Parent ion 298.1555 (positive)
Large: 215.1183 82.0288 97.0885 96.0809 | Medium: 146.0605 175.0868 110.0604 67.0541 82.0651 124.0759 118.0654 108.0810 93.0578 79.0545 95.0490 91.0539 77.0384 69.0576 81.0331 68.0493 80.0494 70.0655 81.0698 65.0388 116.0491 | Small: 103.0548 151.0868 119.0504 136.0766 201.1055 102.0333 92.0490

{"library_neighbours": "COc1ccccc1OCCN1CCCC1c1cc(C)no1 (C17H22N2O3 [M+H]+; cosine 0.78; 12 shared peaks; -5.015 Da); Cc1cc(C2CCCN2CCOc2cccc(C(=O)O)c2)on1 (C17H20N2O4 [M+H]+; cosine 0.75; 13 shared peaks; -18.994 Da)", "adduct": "[M+H]+", "neutral_mass": "297.1477", "formula": "C17H19N3O2", "precursor_ion": "C17H20N3O2+", "groups": "tertiary amine, nitrile, benzene ring, pyrrolidine", "smiles": "Cc1cc(C2CCCN2CCOc2cccc(C#N)c2)on1", "instrument": "Bruker timsTOF Pro 2", "collision_energy": "40 eV", "ccs": "172.8"}
